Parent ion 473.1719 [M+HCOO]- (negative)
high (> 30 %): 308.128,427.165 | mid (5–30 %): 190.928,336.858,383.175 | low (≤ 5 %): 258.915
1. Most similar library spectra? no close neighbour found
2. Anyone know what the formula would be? C26H24N2O4
3. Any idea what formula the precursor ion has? C27H25N2O6-
4. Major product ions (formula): 427.165 C26H23N2O4-, 383.175 C25H23N2O2-, 308.128 C19H18NO3-
5. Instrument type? Orbitrap ID-X
6. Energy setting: NCE 15
